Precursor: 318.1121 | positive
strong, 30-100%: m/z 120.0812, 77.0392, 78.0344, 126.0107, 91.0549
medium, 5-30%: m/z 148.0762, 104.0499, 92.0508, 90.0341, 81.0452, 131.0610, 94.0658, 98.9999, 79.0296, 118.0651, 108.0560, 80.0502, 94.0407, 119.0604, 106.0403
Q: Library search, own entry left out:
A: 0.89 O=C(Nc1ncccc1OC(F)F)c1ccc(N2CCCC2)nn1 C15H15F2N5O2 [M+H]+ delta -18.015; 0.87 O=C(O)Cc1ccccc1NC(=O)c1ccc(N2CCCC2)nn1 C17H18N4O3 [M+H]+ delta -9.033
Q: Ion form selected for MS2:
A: [M+H]+
Q: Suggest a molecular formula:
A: C15H16ClN5O
Q: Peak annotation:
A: 131.0610 C8H7N2+; 126.0107 C6H5ClN+; 94.0658 C6H8N+; 92.0508 C6H6N+; 90.0341 C6H4N+; 81.0452 C4H5N2+; 78.0344 C5H4N+; 77.0392 C6H5+
Q: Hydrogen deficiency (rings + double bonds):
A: 10
Q: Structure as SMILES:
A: O=C(NCc1ccc(Cl)cn1)c1ccc(N2CCCC2)nn1
Q: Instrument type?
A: Bruker timsTOF Pro 2
Q: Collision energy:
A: 60 eV
Q: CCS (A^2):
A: 178.5
